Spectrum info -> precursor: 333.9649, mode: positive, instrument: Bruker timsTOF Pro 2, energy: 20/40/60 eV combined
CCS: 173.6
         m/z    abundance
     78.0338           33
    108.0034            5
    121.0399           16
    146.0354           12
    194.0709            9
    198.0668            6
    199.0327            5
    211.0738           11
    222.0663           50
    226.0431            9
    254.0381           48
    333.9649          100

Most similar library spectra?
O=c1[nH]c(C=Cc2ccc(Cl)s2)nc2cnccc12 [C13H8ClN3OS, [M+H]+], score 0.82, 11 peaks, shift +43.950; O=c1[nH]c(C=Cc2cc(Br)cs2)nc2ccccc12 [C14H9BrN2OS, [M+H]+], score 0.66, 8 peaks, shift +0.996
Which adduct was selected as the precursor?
[M+H]+
Write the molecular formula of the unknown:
C13H8BrN3OS
In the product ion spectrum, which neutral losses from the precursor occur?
BrH (hydrogen bromide) to 254.0381
Total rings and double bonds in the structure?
11
Elucidated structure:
O=c1[nH]c(C=Cc2cc(Br)cs2)nc2cnccc12
